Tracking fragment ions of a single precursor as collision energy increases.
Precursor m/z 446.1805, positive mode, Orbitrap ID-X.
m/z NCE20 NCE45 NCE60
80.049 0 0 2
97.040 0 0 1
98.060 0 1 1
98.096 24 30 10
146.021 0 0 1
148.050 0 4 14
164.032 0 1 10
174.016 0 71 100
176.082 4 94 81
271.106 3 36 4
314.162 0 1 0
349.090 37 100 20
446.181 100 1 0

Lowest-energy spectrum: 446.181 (C22H23F3N5O2+) on top. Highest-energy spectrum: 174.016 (C7H3F3NO+) on top.
Selected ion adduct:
[M+H]+
Which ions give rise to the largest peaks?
271.106 C13H14F3N2O+; 176.082 C9H10N3O+; 174.016 C7H3F3NO+; 148.050 C7H6N3O+; 98.096 C6H12N+
Which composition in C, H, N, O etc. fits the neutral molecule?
C22H22F3N5O2
Elucidated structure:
O=C(c1ccc(C(F)(F)F)nc1)N1CCC(COc2ccc3nc(C4CC4)cn3n2)CC1
